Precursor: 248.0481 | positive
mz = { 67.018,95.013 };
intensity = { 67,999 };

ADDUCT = [M+H-CH3OH]+
FORMULA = C14H14ClNO3
FRAGMENTS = 95.013 C5H3O2+; 67.018 C4H3O+
SMILES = COC(CNC(=O)c1ccoc1)c1cccc(Cl)c1
INSTRUMENT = Bruker timsTOF Pro 2
COLLISION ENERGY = 60 eV
CCS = 154.1
